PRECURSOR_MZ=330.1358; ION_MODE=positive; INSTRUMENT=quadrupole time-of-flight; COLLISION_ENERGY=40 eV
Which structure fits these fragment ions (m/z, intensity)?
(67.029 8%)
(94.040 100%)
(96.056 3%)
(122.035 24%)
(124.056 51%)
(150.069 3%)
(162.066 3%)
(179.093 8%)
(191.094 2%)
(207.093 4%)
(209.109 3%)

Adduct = [M+H]+
Fragments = 124.056 C7H7FN+, 122.035 C5H4N3O+, 94.040 C4H4N3+
Formula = C16H16FN5O2
Groups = amide, lactam, benzene ring, aryl fluoride
Smiles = CN(C(=O)c1nccnc1N)C1CCN(c2ccccc2F)C1=O
